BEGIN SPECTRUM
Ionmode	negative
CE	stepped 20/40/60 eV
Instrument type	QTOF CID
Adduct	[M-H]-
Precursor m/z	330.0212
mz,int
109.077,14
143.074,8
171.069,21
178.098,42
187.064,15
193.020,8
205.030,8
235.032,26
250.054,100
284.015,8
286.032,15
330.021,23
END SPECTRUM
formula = C13H14ClNO5S
smiles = CS(=O)(=O)c1ccc(Cl)c(C(=O)N(CC(=O)O)C2CC2)c1
